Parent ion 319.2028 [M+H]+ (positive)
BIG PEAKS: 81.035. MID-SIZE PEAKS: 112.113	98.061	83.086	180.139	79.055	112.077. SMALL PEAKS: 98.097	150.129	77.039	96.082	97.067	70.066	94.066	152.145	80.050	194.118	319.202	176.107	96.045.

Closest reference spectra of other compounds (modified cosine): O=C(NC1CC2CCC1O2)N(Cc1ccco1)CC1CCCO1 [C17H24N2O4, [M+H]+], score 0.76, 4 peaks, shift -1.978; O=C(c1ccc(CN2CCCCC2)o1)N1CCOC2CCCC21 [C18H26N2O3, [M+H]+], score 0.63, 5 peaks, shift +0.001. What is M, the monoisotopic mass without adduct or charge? 318.1943. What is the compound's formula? C18H26N2O3. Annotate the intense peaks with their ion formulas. 112.113 C7H14N+, 98.061 C5H8NO+, 81.035 C5H5O+. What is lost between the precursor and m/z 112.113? C11H13NO3. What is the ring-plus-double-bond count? 7. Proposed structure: O=C(NC1CC2CCC1O2)N(Cc1ccoc1)C1CCCCC1. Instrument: Bruker timsTOF Pro 2. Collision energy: 40 eV.
